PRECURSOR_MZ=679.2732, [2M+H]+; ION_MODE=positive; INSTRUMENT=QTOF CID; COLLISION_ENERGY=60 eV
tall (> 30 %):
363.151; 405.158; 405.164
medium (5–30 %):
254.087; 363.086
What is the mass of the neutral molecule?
339.1331
Chemical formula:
C17H17N5O3
